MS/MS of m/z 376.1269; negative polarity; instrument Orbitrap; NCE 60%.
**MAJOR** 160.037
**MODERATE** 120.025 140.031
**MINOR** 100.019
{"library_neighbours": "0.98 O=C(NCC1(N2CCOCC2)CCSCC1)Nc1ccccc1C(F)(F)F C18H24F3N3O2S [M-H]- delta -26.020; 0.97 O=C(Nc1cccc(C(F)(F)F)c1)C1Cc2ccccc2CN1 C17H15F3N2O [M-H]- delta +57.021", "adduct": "[M-H]-", "neutral_mass": "377.1351", "candidate_formulas": "C18H29Cl2NOS (-1.4 ppm), C19H18F3N3O2 (-2.5 ppm), C14H24FN5O2S2 (-3.6 ppm); 53 CHNOPSFCl formulas within 5 ppm", "formula": "C19H18F3N3O2", "fragments": "160.037 C7H5F3N-; 140.031 C7H4F2N-; 120.025 C7H3FN-", "smiles": "O=C(NCC1CC(=O)N(c2ccccc2)C1)Nc1ccccc1C(F)(F)F"}
